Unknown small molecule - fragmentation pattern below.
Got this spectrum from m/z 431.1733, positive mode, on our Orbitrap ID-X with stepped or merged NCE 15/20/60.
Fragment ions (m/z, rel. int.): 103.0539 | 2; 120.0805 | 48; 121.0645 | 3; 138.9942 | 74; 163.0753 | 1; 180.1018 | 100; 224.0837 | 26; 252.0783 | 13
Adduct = [M+H]+
Formula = C23H27ClN2O4
Smiles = CC(C)CC(NC(=O)c1ccc(Cl)cc1)C(=O)NC(Cc1ccccc1)C(=O)OC
